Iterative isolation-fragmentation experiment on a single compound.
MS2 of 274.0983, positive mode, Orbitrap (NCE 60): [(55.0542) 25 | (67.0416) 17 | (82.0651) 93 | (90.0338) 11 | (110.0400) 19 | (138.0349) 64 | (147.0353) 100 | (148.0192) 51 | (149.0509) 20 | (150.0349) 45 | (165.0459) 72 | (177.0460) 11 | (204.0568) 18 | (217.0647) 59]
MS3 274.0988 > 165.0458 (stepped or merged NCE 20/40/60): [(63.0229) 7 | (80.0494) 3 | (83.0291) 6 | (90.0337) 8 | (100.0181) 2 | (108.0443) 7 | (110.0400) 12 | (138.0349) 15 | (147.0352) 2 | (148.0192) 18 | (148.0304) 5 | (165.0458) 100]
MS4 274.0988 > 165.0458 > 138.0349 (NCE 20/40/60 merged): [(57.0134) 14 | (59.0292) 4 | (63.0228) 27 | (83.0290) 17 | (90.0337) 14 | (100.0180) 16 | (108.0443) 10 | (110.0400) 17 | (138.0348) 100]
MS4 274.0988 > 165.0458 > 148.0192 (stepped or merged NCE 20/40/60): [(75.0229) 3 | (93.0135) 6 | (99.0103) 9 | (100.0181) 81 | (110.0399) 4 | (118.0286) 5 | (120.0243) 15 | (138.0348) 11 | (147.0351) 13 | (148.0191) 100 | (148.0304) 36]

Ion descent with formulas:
C14H13FN3O2+ -(C6H7NO)-> C8H6FN2O+ -(CHN)-> C7H5FNO+
C14H13FN3O2+ -(C6H7NO)-> C8H6FN2O+ -(H3N)-> C8H3FNO+
ADDUCT: [M+H]+
FORMULA: C14H12FN3O2
SMILES: CCCc1nc(-c2nc3cccc(F)c3c(=O)[nH]2)co1
